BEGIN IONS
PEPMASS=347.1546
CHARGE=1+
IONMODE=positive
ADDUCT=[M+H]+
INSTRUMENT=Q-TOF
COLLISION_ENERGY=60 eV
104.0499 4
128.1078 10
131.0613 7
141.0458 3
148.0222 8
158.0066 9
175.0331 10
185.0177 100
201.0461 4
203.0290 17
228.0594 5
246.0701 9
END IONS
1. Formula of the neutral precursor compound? C17H22N4O2S
2. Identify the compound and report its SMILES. C1C(C)OCCN1CCNC(=O)Nc1csnc1-c1ccccc1
